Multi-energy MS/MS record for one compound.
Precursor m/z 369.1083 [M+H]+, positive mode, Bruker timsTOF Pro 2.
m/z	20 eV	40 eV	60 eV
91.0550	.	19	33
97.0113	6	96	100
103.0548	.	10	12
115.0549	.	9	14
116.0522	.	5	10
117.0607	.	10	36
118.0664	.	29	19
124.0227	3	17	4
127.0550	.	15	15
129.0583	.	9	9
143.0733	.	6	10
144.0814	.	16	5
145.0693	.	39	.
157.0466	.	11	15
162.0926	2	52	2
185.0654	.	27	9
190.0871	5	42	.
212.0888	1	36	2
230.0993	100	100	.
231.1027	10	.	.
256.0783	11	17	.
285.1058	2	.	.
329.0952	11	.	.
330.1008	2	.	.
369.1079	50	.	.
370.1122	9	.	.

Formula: C17H18F2N2O3S. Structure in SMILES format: O=C(NCc1ccsc1)N1CCOC(c2cccc(OC(F)F)c2)C1.
